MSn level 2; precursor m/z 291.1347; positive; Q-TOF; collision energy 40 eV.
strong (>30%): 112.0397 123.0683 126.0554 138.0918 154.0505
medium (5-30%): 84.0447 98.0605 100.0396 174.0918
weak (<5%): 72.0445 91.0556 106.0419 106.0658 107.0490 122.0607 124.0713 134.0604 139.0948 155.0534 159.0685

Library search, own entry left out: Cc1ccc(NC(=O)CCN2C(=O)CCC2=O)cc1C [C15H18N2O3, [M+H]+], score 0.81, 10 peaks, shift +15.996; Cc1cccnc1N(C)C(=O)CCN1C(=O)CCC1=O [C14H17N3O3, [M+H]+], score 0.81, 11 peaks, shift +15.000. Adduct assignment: [M+H]+. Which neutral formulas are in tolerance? C7H20ClFN6O3 (+1.7 ppm), C15H18N2O4 (+2.6 ppm), C9H20F2N2O6 (-5.2 ppm), C10H19ClN6O2 (+5.6 ppm), C8H15FN8O3 (+8.0 ppm); 29 CHNOPSFCl formulas within 10 ppm. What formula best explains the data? C15H18N2O4. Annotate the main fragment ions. 174.0918 C11H12NO+; 154.0505 C7H8NO3+; 138.0918 C8H12NO+; 126.0554 C6H8NO2+; 123.0683 C7H9NO+; 112.0397 C5H6NO2+; 100.0396 C4H6NO2+; 84.0447 C4H6NO+. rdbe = 8. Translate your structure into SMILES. COc1ccc(C)cc1NC(=O)CCN1C(=O)CCC1=O.
